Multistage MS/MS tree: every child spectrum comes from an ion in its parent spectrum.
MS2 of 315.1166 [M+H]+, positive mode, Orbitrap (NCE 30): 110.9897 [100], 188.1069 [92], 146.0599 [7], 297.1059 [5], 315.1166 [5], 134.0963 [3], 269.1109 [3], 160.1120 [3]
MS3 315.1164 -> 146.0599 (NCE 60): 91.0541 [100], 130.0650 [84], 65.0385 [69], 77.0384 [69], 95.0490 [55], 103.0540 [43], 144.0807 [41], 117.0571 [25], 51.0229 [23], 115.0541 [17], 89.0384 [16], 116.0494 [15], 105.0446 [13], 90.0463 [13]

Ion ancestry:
C17H19N2O2S+ -(C8H11NOS)-> C9H8NO+
Which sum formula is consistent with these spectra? C17H18N2O2S. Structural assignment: c1(C)cc(C)cc(N2CCC(NC(=O)c3cccs3)C2=O)c1.
